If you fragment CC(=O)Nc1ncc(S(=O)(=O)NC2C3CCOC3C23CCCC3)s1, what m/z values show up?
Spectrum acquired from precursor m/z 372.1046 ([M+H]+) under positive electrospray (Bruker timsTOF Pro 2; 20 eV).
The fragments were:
# s (>30%)
151.1128 [C10H15O+] 330.0946 [C13H20N3O3S2+] 372.1052 [C15H22N3O4S2+]
# m (5-30%)
167.1313 [C10H17NO+] 179.9909 222.0015
# w (<5%)
107.0863 [C8H11+] 133.1023 [C10H13+]
Collision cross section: 187.9
